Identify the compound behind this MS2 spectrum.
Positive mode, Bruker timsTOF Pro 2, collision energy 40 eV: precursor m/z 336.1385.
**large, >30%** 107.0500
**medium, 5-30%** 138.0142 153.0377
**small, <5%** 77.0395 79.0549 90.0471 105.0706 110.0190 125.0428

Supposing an [M+H]+ ion, M works out to 336.1385 - 1.0073 = 335.1312 Da.
Mass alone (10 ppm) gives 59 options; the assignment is C16H21N3O3S, error +2.6 ppm, RDBE 8.
Identify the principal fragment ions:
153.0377 C8H9OS+, loss of C8H13N3O2
77.0395 C6H5+, loss of C10H17N3O3S; phenyl
Spectrum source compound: Cc1noc(C2CCC(CNCc3ccc(S(C)=O)cc3)O2)n1, C16H21N3O3S.
Stereo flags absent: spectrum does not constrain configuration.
